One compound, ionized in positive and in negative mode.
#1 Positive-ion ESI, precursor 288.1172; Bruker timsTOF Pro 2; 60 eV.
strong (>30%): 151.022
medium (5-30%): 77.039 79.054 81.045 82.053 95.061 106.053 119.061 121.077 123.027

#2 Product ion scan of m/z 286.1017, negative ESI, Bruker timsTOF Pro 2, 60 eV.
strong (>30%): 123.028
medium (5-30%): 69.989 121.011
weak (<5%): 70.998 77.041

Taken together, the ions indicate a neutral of 287.1099 from 288.1172 as [M+H]+; 287.1090 from 286.1017 as [M-H]-.
FORMULA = C15H17N3OS
FRAGMENTS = from the [M-H]- precursor, 123.028 C7H7S-; 121.011 C7H5S-
SMILES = O=C(NC1CCc2nccn2C1)c1cc2c(s1)CCC2
